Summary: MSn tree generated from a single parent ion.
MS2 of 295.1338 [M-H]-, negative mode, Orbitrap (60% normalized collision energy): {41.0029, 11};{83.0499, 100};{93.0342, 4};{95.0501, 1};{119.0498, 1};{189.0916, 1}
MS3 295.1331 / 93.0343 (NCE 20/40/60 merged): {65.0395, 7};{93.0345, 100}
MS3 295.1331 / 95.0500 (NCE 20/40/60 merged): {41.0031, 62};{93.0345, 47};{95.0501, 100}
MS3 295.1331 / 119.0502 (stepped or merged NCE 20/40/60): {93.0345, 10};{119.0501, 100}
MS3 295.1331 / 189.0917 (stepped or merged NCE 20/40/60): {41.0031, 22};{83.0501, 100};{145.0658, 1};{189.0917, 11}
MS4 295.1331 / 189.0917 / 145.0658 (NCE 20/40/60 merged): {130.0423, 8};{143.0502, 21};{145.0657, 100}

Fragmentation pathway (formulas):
C19H19O3-, minus C13H14O2 gives C6H5O-
C19H19O3-, minus C13H12O2 gives C6H7O-
C19H19O3-, minus C11H12O2 gives C8H7O-
C19H19O3-, minus C7H6O gives C12H13O2-, minus C2H4O gives C10H9O-
Formula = C19H20O3
Class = Diarylheptanoids / Linear diarylheptanoids
Np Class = Shikimates and Phenylpropanoids > Diarylheptanoids
Smiles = O=C(C=CCCc1ccc(O)cc1)CCc1ccc(O)cc1
Name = Platyphyllenone
